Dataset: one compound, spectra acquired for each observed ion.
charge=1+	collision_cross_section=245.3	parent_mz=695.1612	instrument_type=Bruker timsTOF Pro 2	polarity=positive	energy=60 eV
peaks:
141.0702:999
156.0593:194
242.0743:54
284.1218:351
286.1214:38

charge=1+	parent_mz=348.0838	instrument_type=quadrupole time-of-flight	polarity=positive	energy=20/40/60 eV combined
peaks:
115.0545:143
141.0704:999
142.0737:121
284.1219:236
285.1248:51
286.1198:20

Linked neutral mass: 347.0770 from 695.1612 as [2M+H]+; 347.0765 from 348.0838 as [M+H]+
What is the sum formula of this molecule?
C16H17N3O2S2
Give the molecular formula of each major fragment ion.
from the [M+H]+ precursor, 141.0704 C11H9+
Top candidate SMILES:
CCCNc1nnc(S(=O)(=O)Cc2cccc3ccccc23)s1
Q: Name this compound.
5-[(naphthalen-1-yl)methanesulfonyl]-N-propyl-1,3,4-thiadiazol-2-amine
